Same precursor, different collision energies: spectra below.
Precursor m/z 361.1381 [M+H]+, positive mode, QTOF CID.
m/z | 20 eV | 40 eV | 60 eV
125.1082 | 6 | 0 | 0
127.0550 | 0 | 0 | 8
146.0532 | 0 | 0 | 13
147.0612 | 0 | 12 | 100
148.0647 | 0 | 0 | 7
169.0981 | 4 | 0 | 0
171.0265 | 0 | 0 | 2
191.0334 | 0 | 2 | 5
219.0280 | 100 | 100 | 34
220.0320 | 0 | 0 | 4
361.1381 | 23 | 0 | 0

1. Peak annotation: 219.0280 C12H8FOS+
2. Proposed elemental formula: C19H21FN2O2S
3. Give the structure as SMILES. c1cc(-c2sc(C(=O)N3CCC(CC(N)=O)CC3)cc2C)ccc1F
